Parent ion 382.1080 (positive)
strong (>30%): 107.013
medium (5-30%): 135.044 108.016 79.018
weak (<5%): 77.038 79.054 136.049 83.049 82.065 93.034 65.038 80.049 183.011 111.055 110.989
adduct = [M+H]+
candidate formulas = C13H17F6NO5 (-1.0 ppm), C16H19N3O6S (+3.3 ppm), C10H18ClFN9O2P (+3.6 ppm), C13H21ClFN5O3S (-8.0 ppm), C11H15ClF3N9O (-8.6 ppm); 140 CHNOPSFCl formulas within 10 ppm
formula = C16H19N3O6S
diagnostic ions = 77.038 = phenyl
rdbe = 9
smiles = Cc1noc(C2CCC(CNS(=O)(=O)c3cccc4c3OCCO4)O2)n1
instrument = Bruker timsTOF Pro 2
collision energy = 60 eV
ccs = 180.6
